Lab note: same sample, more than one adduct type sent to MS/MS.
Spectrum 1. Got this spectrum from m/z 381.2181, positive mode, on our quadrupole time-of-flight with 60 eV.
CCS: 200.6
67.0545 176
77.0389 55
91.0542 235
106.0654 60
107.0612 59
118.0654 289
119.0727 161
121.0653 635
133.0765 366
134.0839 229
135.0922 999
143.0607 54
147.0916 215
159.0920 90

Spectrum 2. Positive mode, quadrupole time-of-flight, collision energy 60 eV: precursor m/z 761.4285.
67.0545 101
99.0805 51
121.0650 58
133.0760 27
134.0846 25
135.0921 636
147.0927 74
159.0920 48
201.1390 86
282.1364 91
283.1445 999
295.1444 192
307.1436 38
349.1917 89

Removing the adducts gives 380.2108 from 381.2181 as [M+H]+; 380.2106 from 761.4285 as [2M+H]+.
1. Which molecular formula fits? C23H28N2O3
2. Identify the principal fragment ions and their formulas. from the [2M+H]+ precursor, 349.1917 C22H25N2O2+; 295.1444 C18H19N2O2+; 283.1445 C17H19N2O2+; 135.0921 C8H11N2+; 67.0545 C5H7+
3. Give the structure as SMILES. COCC(Nc1ccc2c(c1)N(C(=O)Cc1cccc(OC)c1)CC2)C1CC1
4. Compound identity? 1-{6-[(1-cyclopropyl-2-methoxyethyl)amino]-2,3-dihydro-1H-indol-1-yl}-2-(3-methoxyphenyl)ethan-1-one
